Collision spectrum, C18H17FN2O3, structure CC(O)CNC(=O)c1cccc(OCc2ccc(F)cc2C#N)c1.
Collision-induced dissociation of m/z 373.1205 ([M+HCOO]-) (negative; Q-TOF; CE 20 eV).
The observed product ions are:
176.072(32.5) "C10H10NO2-"
206.082(23.8) "C11H12NO3-"
307.108(100.0) "C18H15N2O3-"
327.115(57.4) "C18H16FN2O3-"
